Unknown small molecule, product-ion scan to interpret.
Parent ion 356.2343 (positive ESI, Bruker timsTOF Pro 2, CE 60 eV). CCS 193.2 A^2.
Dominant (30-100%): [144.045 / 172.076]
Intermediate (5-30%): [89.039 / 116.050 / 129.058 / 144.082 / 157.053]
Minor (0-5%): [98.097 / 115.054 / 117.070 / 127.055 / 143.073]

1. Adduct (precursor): [M+H]+
2. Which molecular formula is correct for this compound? C21H29N3O2
3. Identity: 1-ethyl-N-{1-[(oxolan-3-yl)methyl]piperidin-4-yl}-1H-indole-3-carboxamide
4. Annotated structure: CCn1cc(C(=O)NC2CCN(CC3CCOC3)CC2)c2ccccc21
